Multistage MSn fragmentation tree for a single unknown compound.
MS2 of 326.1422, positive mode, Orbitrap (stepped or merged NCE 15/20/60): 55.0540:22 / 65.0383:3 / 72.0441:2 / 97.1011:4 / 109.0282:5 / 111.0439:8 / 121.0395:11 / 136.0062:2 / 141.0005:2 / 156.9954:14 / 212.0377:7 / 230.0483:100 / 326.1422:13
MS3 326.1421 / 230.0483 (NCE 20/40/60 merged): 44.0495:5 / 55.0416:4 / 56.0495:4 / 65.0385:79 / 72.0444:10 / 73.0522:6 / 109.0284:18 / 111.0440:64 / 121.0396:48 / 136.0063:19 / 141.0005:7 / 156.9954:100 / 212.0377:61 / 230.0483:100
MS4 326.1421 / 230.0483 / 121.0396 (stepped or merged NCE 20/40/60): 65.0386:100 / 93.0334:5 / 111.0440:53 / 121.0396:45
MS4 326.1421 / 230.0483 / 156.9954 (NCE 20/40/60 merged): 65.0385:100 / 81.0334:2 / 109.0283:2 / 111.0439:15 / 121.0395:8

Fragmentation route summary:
C16H24NO4S+, minus C7H12 gives C9H12NO4S+, minus C3H7NO gives C6H5O3S+
1. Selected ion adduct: [M+H]+
2. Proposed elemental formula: C16H23NO4S
3. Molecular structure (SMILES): C1(N(C)C(=O)CS(=O)(=O)c2ccc(O)cc2)CCC(C)CC1
